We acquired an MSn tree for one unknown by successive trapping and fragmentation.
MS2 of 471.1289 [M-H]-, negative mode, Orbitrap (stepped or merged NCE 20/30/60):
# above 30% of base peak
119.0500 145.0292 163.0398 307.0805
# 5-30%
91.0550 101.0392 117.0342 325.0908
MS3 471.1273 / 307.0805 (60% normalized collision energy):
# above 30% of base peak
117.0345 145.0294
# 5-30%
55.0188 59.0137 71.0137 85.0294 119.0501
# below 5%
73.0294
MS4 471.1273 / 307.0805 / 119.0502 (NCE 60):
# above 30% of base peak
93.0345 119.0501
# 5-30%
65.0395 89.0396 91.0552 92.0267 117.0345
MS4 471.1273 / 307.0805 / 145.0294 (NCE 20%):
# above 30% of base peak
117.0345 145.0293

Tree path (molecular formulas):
C24H23O10-, minus C9H8O3 gives C15H15O7-, minus C7H8O6 gives C8H7O-
C24H23O10-, minus C9H8O3 gives C15H15O7-, minus C6H10O5 gives C9H5O2-
Anyone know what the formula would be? C24H24O10
Likely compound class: Lipids and lipid-like molecules > Fatty Acyls > Fatty acyl glycosides
Structural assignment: O=C(C=Cc1ccc(O)cc1)OCC1OC(OC(=Cc2ccccc2)C(=O)O)C(O)C(O)C1O
